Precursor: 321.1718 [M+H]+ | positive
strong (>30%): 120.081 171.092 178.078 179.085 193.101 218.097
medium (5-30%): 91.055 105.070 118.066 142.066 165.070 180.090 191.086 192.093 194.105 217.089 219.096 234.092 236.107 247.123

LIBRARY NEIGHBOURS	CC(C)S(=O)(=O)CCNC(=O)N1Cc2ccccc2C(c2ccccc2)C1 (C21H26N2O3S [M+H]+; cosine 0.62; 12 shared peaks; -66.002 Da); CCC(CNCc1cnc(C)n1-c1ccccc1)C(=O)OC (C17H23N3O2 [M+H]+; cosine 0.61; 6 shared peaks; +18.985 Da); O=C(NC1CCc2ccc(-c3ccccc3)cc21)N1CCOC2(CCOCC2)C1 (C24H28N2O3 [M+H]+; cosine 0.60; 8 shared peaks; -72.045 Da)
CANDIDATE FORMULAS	C19H20N4O (+2.5 ppm), C9H21FN10S (-3.2 ppm), C15H26ClFN2O2 (-6.7 ppm), C12H17FN10 (+7.4 ppm), C13H25ClN4O3 (+9.4 ppm); 30 CHNOPSFCl formulas within 10 ppm
FORMULA	C19H20N4O
FRAGMENTS	218.097 C16H12N+, 120.081 C8H10N+, 118.066 C8H8N+
RDBE	12
SMILES	NCc1cccc(CNC(=O)C(c2ccccc2)n2cccn2)c1
INSTRUMENT	Bruker timsTOF Pro 2
COLLISION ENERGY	40 eV
CCS	172.7
